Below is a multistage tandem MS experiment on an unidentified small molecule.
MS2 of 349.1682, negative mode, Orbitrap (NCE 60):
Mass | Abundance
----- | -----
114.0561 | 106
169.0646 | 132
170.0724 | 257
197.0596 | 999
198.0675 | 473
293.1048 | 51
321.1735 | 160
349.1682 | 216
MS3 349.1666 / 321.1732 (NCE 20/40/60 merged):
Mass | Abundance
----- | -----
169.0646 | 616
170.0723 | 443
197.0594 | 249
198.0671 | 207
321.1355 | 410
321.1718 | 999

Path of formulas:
C20H21N4O2-, minus CO gives C19H21N4O-
1. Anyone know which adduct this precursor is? [M-H]-
2. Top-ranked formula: C20H22N4O2
3. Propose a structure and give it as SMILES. O=C(CC1CC2CCC(C1)N2)Nc1ccc2nc(-c3ccco3)[nH]c2c1
